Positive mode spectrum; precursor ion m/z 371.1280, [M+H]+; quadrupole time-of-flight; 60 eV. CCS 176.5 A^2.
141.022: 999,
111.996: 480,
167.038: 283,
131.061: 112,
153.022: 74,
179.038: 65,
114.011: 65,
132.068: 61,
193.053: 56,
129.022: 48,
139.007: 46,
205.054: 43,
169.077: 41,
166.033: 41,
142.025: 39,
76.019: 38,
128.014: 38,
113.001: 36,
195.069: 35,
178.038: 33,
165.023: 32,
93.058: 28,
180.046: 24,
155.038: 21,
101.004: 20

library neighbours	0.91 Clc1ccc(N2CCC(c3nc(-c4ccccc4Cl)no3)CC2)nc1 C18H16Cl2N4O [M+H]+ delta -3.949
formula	C19H19ClN4O2
smiles	COc1ccccc1-c1noc(C2CCN(c3ccc(Cl)cn3)CC2)n1
